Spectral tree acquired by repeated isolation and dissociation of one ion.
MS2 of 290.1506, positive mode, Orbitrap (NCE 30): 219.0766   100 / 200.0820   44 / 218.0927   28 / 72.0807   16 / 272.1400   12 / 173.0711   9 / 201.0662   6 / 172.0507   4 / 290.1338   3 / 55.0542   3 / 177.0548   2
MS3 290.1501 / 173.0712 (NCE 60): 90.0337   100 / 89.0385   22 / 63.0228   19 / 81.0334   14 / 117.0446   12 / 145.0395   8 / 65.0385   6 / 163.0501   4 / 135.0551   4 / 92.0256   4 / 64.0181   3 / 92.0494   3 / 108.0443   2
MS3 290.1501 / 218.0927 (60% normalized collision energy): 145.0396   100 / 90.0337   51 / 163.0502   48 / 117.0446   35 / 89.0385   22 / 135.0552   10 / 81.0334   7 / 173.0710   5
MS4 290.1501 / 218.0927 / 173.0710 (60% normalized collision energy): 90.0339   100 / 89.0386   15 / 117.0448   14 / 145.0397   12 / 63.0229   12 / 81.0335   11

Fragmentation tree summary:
C15H20N3O3+, minus C5H11NO2 gives C10H9N2O+
C15H20N3O3+, minus C4H8O gives C11H12N3O2+, minus CH3NO gives C10H9N2O+
adduct	[M+H]+
formula	C15H19N3O3
smiles	CCn1nc(C(=O)NC(C)(C)CO)c(=O)c2ccccc21
